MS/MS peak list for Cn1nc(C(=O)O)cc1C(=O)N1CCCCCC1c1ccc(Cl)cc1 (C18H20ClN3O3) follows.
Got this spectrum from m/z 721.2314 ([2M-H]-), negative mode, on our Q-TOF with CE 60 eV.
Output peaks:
strong (>30%): 316.122 [C17H19ClN3O-]
medium (5-30%): 176.120 [C10H14N3-] 234.070 [C13H13ClNO-] 288.128 [C16H19ClN3-] 289.110
weak (<5%): 81.044 285.081 [C16H14ClN2O-]
CCS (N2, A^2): 250.0
